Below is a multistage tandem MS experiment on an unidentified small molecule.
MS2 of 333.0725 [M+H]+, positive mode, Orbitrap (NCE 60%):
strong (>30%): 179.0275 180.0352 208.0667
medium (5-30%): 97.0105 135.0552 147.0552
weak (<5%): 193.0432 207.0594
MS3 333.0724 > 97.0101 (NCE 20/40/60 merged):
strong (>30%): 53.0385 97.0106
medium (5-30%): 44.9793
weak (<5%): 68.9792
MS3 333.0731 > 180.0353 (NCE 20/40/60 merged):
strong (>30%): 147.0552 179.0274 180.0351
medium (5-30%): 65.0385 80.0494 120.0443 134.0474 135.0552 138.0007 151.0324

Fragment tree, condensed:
C16H17N2O2S2+ -(C11H12N2O2S)-> C5H5S+
C16H17N2O2S2+ -(C8H9OS)-> C8H8N2OS+
1. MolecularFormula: C16H16N2O2S2
2. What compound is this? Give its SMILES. CCOc1ccc2c(c1)nc(SCC(=O)c1cccs1)n2C
